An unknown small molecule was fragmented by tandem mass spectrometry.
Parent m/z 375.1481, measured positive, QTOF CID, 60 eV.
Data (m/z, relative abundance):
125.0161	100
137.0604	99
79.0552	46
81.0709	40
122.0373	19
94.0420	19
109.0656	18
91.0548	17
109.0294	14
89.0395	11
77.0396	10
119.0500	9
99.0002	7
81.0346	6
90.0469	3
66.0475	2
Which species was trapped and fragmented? [M+H]+
Major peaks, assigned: 137.0604 C8H9O2+, 125.0161 C7H6Cl+, 109.0656 C7H9O+, 91.0548 C7H7+, 89.0395 C7H5+, 81.0709 C6H9+, 79.0552 C6H7+, 77.0396 C6H5+
Which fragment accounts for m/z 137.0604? C8H9O2+
Fragment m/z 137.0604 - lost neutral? C12H15ClN2O
Which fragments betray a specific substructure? 125.0161 = chlorobenzyl; 91.0548 = benzyl/tropylium; 77.0396 = phenyl
MolecularFormula: C20H23ClN2O3
Which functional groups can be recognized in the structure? amide, benzene ring, piperazine, furan, aryl chloride
Can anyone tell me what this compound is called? 2-(2-chlorophenyl)-1-{4-[2-(propan-2-yl)furan-3-carbonyl]piperazin-1-yl}ethan-1-one
Please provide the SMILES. CC(C)c1occc1C(=O)N1CCN(C(=O)Cc2ccccc2Cl)CC1
